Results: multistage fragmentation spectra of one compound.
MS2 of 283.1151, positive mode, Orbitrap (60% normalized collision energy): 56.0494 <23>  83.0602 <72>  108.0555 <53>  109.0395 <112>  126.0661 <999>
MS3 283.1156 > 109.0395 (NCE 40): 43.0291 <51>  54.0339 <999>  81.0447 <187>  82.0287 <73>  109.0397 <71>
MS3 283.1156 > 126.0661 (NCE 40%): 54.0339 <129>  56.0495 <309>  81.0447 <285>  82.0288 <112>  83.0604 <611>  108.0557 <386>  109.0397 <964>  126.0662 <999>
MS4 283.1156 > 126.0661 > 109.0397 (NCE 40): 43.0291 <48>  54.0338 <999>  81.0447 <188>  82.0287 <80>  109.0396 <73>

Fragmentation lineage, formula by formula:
C10H15N6O4+ -(C5H10N4O3)-> C5H5N2O+
C10H15N6O4+ -(C5H7N3O3)-> C5H8N3O+ -(H3N)-> C5H5N2O+
1. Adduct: [M+H]+
2. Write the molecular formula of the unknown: C10H14N6O4
3. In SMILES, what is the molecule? Cc1cn(C2OC(CO)C(N=[N+]=[N-])C2O)c(=O)nc1N
